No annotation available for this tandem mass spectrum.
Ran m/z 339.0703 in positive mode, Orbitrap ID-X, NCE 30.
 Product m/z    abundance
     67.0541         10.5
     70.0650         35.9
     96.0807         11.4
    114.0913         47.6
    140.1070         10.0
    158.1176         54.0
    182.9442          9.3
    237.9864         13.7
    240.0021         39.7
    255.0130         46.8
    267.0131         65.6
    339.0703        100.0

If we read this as [M+H]+, the neutral should be 339.0703 - 1.0073 = 338.0630 Da.
The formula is C15H19BrN2O2 (+0.1 ppm, RDBE 7).
Key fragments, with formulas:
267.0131 C11H12BrN2O+, loss of C4H8O
255.0130 C10H12BrN2O+, loss of C5H8O
240.0021 C10H11BrNO+, loss of C5H9NO
114.0913 C6H12NO+, loss of C9H8BrNO
70.0650 C4H8N+, loss of C11H12BrNO2
Candidate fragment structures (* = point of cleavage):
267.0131 *C(*)N1CC(NC(=O)c2cccc(Br)c2)C1
255.0130 *N1CC(NC(=O)c2cccc(Br)c2)C1
240.0021 *CC(C*)NC(=O)c1cccc(Br)c1
The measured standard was 3-bromo-N-[1-(oxan-4-yl)azetidin-3-yl]benzamide (C15H19BrN2O2), SMILES O=C(NC1CN(C2CCOCC2)C1)c1cccc(Br)c1.
